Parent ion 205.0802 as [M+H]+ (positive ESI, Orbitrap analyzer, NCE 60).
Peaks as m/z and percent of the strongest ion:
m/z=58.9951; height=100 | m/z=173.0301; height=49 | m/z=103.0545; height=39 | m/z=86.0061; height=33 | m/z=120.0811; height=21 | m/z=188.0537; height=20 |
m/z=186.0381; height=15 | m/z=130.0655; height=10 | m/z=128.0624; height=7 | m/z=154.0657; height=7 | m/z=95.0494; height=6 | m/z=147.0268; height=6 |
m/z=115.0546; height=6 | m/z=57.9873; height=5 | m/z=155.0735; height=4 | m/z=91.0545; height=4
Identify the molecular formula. C11H12N2S. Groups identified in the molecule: primary amine, benzene ring, thiazole. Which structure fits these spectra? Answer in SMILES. NC(Cc1ccccc1)c1nccs1. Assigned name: (S)-2-phenyl-1-(thiazol-2-yl)ethanamine.
